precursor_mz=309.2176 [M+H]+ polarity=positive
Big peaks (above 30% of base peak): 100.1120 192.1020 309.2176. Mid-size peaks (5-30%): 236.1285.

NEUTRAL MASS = 308.2100
FORMULA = C17H28N2O3
GROUPS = ester; tertiary amine; aniline nitrogen; benzene ring
SMILES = CCCCOc1cc(C(=O)OCCN(CC)CC)ccc1N
NAME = Oxybuprocaine
INSTRUMENT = Orbitrap ID-X
COLLISION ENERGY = NCE 20
